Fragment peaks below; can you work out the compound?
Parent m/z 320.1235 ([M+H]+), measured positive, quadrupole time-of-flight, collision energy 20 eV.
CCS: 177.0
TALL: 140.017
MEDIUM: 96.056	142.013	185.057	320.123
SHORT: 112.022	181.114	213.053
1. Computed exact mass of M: 319.1155
2. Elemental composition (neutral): C16H18FN3OS
3. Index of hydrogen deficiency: 9
4. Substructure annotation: amide, aniline nitrogen, benzene ring, piperazine, thiazole, aryl fluoride
5. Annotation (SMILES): O=C(CCc1nccs1)N1CCN(c2ccccc2F)CC1
